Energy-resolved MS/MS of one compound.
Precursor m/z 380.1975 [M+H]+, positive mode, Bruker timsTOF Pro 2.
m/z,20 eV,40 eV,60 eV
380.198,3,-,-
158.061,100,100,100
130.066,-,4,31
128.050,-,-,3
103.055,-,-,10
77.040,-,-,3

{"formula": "C22H25N3O3", "smiles": "N(C(=O)c1cc(C)oc1C)C1CCN(C(=O)c2cn(C)c3ccccc23)CC1"}
